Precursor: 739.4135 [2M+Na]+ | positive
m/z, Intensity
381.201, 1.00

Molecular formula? C18H26N6O2. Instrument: Bruker timsTOF Pro 2. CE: 20 eV. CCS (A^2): 272.5.
